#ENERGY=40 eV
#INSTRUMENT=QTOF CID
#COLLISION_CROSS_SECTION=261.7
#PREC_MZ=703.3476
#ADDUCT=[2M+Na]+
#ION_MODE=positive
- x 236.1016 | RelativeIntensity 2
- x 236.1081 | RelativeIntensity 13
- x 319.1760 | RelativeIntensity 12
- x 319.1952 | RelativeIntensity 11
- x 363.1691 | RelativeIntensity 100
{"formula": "C20H24N2O3", "smiles": "O=C(O)C1CCC(C(=O)N2CC3(CCC3)c3ccccc32)N1C1CC1"}
